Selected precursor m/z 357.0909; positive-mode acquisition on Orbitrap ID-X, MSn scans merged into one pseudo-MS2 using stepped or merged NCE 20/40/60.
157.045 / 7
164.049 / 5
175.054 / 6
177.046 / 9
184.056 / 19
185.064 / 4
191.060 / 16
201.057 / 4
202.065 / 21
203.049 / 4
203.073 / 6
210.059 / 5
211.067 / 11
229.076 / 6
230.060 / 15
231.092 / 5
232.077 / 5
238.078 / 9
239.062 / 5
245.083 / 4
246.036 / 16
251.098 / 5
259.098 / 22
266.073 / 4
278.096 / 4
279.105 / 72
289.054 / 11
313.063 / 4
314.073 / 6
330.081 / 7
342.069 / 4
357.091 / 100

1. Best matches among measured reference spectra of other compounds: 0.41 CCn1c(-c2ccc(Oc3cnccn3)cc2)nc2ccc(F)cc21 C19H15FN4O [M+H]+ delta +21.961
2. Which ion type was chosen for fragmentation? [M+H]+
3. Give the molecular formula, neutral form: C18H14ClFN4O
4. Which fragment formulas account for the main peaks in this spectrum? 289.054 C15H11ClFN2O+; 279.105 C16H12FN4+; 245.083 C12H10FN4O+; 203.073 C10H8FN4+; 201.057 C10H6FN4+
5. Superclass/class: Organoheterocyclic compounds > Benzodiazepines > 1,4-benzodiazepines
6. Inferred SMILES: COc1cc2c(cc1F)C(c1ccccc1Cl)=NC1=C(C)NNC1=N2
